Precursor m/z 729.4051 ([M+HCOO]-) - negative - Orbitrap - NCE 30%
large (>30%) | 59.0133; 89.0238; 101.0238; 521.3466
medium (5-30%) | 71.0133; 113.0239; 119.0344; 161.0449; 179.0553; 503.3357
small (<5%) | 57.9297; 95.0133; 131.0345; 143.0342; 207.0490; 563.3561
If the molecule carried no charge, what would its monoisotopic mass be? 684.4085. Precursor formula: C37H61O14-. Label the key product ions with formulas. 521.3466 C30H49O7-, 89.0238 C3H5O3-, 59.0133 C2H3O2-. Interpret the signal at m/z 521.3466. C30H49O7-. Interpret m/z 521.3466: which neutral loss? C7H12O7. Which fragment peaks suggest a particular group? 113.0239 = hexuronic-acid or hexose ring fragment, 59.0133 = acetate or sugar cross-ring ion. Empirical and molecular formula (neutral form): C36H60O12. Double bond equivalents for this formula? 7. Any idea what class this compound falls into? Prenol lipids / Terpene glycosides. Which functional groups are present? ester, alcohol, glycoside, steroid-type tetracycle. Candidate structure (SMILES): CC(CC(O)C(O)C(C)(C)O)C1CCC2(C)C3CCC4C(C)(C(=O)OC5OC(CO)C(O)C(O)C5O)C(O)CC(O)C45CC35CCC12C.
